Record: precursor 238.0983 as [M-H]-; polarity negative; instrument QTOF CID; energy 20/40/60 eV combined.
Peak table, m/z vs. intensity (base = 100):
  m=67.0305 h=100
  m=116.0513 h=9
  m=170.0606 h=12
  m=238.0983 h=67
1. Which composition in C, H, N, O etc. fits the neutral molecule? C14H13N3O
2. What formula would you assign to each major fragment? 170.0606 C11H8NO-; 116.0513 C8H6N-; 67.0305 C3H3N2-
3. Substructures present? amide; benzene ring; pyrazole; alkyne
4. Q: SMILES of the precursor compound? C#Cc1cccc(NC(=O)CCn2cccn2)c1
